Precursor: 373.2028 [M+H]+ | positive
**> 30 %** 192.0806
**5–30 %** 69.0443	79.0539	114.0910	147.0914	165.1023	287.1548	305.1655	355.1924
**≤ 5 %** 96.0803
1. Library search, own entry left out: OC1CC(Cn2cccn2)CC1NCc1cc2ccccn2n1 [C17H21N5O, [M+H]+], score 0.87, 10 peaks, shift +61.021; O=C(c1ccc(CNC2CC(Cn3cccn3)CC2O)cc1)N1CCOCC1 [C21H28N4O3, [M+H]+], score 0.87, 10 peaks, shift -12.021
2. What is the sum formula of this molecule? C23H24N4O
3. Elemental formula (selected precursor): C23H25N4O+
4. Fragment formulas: 355.1924 C23H23N4+; 305.1655 C20H21N2O+; 287.1548 C20H19N2+; 192.0806 C14H10N+; 147.0914 C9H11N2+; 114.0910 C6H12NO+; 79.0539 C6H7+; 69.0443 C3H5N2+
5. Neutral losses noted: H2O (water) to 355.1924
6. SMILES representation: c1(-c2ccccc2C#N)ccc(CNC2CC(Cn3cccn3)CC2O)cc1
7. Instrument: Orbitrap ID-X
8. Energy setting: NCE 30
